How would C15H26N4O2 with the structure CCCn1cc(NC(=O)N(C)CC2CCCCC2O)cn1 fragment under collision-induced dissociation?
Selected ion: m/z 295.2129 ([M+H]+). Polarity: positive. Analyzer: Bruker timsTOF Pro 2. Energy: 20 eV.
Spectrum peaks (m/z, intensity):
95.0856:29 110.0354:29 126.1283:340 144.1388:694 152.0824:999 183.1244:21 195.1244:60 277.2029:511 295.2129:229
